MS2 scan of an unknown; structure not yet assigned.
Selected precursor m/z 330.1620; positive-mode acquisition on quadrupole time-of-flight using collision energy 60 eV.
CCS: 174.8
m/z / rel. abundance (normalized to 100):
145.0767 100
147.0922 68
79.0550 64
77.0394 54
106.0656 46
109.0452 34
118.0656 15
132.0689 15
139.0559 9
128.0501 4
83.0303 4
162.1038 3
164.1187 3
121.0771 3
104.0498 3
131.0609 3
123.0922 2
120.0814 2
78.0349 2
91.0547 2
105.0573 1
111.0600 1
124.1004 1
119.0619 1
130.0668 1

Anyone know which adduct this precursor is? [M+H]+. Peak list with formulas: 147.0922 C9H11N2+; 109.0452 C7H6F+; 106.0656 C7H8N+. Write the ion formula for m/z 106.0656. C7H8N+. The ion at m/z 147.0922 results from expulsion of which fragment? C9H10FNO2. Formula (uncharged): C18H20FN3O2. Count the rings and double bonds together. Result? 10. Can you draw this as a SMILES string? COc1ccc(F)cc1CC(=O)NC1CCCc2nc(C)ncc21.
